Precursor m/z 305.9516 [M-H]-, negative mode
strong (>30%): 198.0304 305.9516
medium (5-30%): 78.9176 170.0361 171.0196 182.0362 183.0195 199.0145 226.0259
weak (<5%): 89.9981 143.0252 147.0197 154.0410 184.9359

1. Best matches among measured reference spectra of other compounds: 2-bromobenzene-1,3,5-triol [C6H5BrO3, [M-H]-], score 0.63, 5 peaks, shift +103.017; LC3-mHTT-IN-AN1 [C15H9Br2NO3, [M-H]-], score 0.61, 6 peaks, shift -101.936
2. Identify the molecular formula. C11H6BrN3O3
3. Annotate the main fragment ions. 226.0259 C11H4N3O3-, 198.0304 C10H4N3O2-, 78.9176 Br-
4. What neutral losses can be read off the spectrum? BrH (hydrogen bromide) to 226.0259
5. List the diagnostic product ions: 78.9176 = bromide
6. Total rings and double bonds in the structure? 10
7. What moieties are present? pyridine; furan; aryl bromide
8. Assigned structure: Oc1cncc(-c2nc(-c3ccc(Br)o3)no2)c1
9. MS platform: Bruker timsTOF Pro 2
10. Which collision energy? 20 eV
11. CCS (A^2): 171.8
